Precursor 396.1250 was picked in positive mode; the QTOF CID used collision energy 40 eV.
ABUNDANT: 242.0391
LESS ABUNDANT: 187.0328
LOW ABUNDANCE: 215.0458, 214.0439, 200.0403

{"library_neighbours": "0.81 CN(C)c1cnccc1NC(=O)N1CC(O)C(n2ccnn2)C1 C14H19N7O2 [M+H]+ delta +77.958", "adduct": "[M+H]+", "neutral_mass": "395.1164", "formula": "C18H17N7O2S", "smiles": "O=C(Nc1c(-c2cccs2)nc2ccccn12)NC1COCC1n1ccnn1"}
